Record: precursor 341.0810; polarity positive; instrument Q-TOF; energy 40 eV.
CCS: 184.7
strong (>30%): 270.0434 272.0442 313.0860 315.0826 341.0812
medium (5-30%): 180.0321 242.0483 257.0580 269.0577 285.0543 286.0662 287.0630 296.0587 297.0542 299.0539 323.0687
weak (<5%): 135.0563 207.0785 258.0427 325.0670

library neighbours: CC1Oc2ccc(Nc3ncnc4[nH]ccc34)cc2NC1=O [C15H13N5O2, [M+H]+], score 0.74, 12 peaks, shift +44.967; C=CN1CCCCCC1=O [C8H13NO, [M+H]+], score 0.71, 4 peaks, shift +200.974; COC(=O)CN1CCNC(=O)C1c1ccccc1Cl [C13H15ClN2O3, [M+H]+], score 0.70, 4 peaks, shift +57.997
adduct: [M+H]+
formula: C17H13ClN4O2
precursor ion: C17H14ClN4O2+
name: 6-[(7-chloroquinazolin-4-yl)amino]-2-methyl-3,4-dihydro-2H-1,4-benzoxazin-3-one
smiles: CC1Oc2ccc(Nc3ncnc4cc(Cl)ccc34)cc2NC1=O
